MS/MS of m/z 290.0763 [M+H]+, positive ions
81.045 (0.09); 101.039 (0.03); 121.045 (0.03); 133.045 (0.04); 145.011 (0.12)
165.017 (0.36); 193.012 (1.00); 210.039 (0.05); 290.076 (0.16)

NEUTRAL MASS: 289.0685
FORMULA: C14H12FN3OS
FRAGMENTS: 210.039 C10H9FNOS+; 193.012 C10H6FOS+; 165.017 C9H6FS+; 145.011 C9H5S+; 81.045 C4H5N2+
SMILES: Cc1c(C(=O)NCc2ncc[nH]2)sc2cccc(F)c12
INSTRUMENT: Bruker timsTOF Pro 2
COLLISION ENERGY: stepped 20/40/60 eV
CCS: 168.7
